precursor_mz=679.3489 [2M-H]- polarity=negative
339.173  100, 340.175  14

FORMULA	C20H24N2O3
INSTRUMENT	Bruker timsTOF Pro 2
COLLISION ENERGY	20/40/60 eV combined
CCS	249.9
